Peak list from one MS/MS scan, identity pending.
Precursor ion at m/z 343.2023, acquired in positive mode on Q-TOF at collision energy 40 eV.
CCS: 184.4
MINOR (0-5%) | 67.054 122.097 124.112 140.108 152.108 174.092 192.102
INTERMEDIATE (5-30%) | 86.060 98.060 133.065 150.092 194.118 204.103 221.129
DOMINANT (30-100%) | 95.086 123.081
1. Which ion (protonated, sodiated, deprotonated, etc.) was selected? [M+H]+
2. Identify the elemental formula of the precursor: C20H27N2O3+
3. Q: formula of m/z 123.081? C8H11O+
4. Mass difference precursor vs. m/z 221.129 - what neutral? C8H10O
5. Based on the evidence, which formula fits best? C20H26N2O3
6. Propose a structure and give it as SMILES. C1CC2CC1CC2C(=O)NCCC(=O)N1CCOc2ccccc2C1
